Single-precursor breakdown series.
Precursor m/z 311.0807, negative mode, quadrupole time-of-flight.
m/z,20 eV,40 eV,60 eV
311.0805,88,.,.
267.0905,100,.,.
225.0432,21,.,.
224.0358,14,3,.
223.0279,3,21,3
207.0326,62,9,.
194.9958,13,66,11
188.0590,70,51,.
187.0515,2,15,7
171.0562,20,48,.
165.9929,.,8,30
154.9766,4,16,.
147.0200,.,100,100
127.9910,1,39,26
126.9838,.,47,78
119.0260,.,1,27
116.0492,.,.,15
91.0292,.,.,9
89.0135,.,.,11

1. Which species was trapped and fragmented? [M-H]-
2. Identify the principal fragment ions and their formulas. 267.0905 C13H16ClN2O2-, 225.0432 C10H10ClN2O2-, 223.0279 C10H8ClN2O2-, 207.0326 C10H8ClN2O-, 194.9958 C8H4ClN2O2-, 188.0590 C10H8N2O2-, 187.0515 C10H7N2O2-, 171.0562 C10H7N2O-
3. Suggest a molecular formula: C14H17ClN2O4
4. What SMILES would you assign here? CC(C)Oc1ncc(C(=O)N(CC(=O)O)C2CC2)cc1Cl
